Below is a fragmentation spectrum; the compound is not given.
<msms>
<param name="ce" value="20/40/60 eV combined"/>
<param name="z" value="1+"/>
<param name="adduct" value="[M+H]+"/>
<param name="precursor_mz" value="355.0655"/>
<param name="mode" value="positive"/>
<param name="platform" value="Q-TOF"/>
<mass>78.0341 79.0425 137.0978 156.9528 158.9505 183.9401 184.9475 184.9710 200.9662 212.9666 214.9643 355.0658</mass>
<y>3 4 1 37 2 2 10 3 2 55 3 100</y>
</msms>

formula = C15H19BrN2O3
groups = carboxylic acid; amide; pyridine; aryl bromide
smiles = O=C(NCC(C(=O)O)C1CCCCC1)c1ccncc1Br
